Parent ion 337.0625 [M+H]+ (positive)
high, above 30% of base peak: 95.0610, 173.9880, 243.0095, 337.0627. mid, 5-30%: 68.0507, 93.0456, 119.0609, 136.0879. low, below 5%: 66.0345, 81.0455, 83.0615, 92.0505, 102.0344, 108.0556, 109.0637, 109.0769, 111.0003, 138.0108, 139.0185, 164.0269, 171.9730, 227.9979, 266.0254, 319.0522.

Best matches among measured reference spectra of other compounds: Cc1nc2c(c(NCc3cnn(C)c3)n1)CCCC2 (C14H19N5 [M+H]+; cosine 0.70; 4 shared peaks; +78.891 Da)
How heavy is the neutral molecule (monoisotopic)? 336.0545
What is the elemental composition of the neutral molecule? C15H14Cl2N4O
Which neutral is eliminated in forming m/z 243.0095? C5H6N2
SMILES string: O=C1C(NCc2cncnc2)CCN1c1ccc(Cl)cc1Cl
What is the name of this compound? 1-(2,4-dichlorophenyl)-3-{[(pyrimidin-5-yl)methyl]amino}pyrrolidin-2-one
MS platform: Bruker timsTOF Pro 2
Which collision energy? 20/40/60 eV combined
Collision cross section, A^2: 175.6
